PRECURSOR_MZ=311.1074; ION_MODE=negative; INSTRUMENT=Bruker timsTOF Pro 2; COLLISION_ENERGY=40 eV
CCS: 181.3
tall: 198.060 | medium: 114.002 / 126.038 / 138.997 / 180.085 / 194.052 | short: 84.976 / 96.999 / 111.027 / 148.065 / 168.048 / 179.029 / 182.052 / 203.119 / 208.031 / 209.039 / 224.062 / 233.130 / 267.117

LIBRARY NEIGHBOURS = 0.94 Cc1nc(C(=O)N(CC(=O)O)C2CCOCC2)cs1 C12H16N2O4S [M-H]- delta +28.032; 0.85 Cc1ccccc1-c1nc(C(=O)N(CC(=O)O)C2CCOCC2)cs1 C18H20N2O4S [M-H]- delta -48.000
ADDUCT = [M-H]-
NEUTRAL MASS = 312.1144
FORMULA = C14H20N2O4S
SMILES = s1cc(C(=O)N(CC(=O)O)C2CCOCC2)nc1C(C)C
